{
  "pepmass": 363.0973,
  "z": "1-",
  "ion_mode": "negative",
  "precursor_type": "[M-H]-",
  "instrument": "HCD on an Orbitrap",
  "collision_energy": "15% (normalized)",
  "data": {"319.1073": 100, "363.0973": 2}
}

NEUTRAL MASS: 364.1059
FORMULA: C20H16N2O5
FRAGMENTS: 319.1073 C19H15N2O3-
NEUTRAL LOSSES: CO2 (carbon dioxide) to 319.1073
CLASS: Camptothecins
SMILES: CCC1(O)C(=O)OCc2c1cc1n(c2=O)Cc2cc3cc(O)ccc3nc2-1
NAME: 10-Hydroxycamptothecin
MAIN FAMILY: Nyssaceae
